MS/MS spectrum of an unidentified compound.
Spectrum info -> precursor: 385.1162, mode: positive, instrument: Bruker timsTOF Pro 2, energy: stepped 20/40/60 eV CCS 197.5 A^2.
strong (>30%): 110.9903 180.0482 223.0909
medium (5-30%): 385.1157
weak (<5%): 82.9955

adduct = [M+H]+
neutral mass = 384.1079
fragments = 223.0909 C11H15N2OS+, 180.0482 C9H10NOS+, 110.9903 C5H3OS+
formula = C19H20N4OS2
rdbe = 12
groups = amide; tertiary amine; benzene ring; piperidine; thiophene
smiles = O=C(NC1CCN(Cc2nnc(-c3ccccc3)s2)CC1)c1ccsc1
name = N-{1-[(5-phenyl-1,3,4-thiadiazol-2-yl)methyl]piperidin-4-yl}thiophene-3-carboxamide
